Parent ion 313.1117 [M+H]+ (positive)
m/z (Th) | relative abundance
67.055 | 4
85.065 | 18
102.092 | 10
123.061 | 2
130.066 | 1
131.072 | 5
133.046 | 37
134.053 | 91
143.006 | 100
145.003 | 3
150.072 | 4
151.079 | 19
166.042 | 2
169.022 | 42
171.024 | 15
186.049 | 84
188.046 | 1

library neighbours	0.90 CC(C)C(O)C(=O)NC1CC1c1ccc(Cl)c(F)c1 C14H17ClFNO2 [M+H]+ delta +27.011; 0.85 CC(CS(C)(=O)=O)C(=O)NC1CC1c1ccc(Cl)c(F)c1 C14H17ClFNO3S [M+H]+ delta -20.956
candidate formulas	C15H18ClFN2O2 (+1.1 ppm), C11H16F4N4S (+4.0 ppm), C11H14ClFN8 (+9.7 ppm); 48 CHNOPSFCl formulas within 10 ppm
formula	C15H18ClFN2O2
smiles	O=C(NC1CCOCC1)NC1CC1c1ccc(Cl)c(F)c1
name	3-[(1R,2S)-2-(4-chloro-3-fluorophenyl)cyclopropyl]-1-(oxan-4-yl)urea
instrument	Bruker timsTOF Pro 2
collision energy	40 eV
ccs	173.3
